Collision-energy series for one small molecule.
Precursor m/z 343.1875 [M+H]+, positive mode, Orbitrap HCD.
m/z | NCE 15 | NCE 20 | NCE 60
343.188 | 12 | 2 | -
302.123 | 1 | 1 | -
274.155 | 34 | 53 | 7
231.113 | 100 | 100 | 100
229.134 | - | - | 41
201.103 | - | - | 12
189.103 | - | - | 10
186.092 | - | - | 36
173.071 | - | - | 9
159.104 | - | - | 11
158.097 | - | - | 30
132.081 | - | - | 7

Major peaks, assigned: 274.155 C15H20N3O2+; 231.113 C13H15N2O2+; 229.134 C14H17N2O+; 201.103 C12H13N2O+; 186.092 C12H12NO+; 159.104 C11H13N+; 158.097 C11H12N+
So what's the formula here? C17H22N6O2
Annotation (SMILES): NC(=O)C1CCCN(c2ccc(C(=O)NCCn3cncn3)cc2)C1
